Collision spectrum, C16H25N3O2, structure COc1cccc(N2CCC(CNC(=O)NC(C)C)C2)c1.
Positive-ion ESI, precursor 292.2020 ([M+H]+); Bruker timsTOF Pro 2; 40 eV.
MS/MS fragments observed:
BIG PEAKS [over 30%]	136.077 [C8H10NO+], 188.108 [C12H14NO+], 190.123 [C12H16NO+], 233.129 [C13H17N2O2+]
MID-SIZE PEAKS [5 to 30%]	134.061 [C8H8NO+], 148.076 [C9H10NO+], 160.077 [C10H10NO+], 162.092 [C10H12NO+], 175.100 [C11H13NO+], 207.149 [C12H19N2O+], 231.113 [C13H15N2O2+]
SMALL PEAKS [up to 5%]	174.092 [C11H12NO+]
